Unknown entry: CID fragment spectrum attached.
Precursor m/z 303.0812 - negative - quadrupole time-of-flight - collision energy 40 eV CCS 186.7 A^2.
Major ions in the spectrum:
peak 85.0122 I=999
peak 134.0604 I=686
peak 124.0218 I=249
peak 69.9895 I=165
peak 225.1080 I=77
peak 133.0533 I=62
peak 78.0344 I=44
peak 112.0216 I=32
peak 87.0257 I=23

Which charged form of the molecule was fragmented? [M-H]-. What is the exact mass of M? 304.0882. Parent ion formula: C15H15N2O3S-. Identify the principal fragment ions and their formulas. 134.0604 C8H8NO-; 133.0533 C8H7NO-; 124.0218 C6H6NS-; 112.0216 C5H6NS-. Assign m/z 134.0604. C8H8NO-. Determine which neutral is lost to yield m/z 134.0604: C7H7NO2S. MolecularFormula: C15H16N2O3S. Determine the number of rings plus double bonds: 9. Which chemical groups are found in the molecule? carboxylic acid; amide; benzene ring; thiazole. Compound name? 3-{[(4,5-dimethyl-1,3-thiazol-2-yl)methyl]carbamoyl}-5-methylbenzoic acid. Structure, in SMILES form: Cc1cc(C(=O)O)cc(C(=O)NCc2nc(C)c(C)s2)c1.
